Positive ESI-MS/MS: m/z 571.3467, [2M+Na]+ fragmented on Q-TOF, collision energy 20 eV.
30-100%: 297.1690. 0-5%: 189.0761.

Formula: C15H22N4O
Groups: amide
Smiles: n1c(C)c(C(=O)N2CC3(CCC3)C2C2CC2)nn1CC
